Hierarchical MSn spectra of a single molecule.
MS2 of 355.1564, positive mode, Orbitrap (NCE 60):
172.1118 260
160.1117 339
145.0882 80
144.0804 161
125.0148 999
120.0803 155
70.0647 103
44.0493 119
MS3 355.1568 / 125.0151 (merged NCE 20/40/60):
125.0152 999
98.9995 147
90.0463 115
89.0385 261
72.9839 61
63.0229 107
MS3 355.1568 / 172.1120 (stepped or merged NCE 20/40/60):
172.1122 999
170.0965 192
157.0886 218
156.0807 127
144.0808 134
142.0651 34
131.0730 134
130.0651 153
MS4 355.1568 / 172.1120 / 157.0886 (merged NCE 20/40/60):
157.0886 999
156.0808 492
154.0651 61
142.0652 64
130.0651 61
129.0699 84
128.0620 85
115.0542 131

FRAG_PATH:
C21H24ClN2O+, minus C14H18N2O gives C7H6Cl+
C21H24ClN2O+, minus C9H10ClNO gives C12H14N+, minus CH3 gives C11H11N+
Ionized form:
[M+H]+
Neutral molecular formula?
C21H23ClN2O
What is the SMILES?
Cc1ccc2c(c1)C1CN(C)CCC1N2C(=O)Cc1ccc(Cl)cc1
Structure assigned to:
5-[(4-chlorophenyl)acetyl]-2,8-dimethyl-2,3,4,4a,5,9b-hexahydro-1H-pyrido[4,3-b]indole
